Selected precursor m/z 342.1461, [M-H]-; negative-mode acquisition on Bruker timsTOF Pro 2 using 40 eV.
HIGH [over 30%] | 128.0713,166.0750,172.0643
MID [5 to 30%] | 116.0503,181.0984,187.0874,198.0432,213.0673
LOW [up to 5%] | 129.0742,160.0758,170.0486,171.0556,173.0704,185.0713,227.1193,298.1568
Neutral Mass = 343.1532
Precursor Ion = C18H20N3O4-
Fragments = 213.0673 C12H9N2O2-, 198.0432 C11H6N2O2-, 187.0874 C11H11N2O-, 181.0984 C9H13N2O2-, 172.0643 C10H8N2O-, 166.0750 C8H10N2O2-, 128.0713 C6H10NO2-, 116.0503 C8H6N-
Formula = C18H21N3O4
Smiles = CN(CC(=O)N1CCCC(C(=O)O)C1)C(=O)c1cccc(CC#N)c1
